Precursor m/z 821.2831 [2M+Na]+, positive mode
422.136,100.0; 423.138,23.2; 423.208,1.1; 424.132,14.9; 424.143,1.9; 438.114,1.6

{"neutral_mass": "399.1462", "formula": "C20H22ClN5O2", "instrument": "Bruker timsTOF Pro 2", "collision_energy": "40 eV", "ccs": "240.4"}
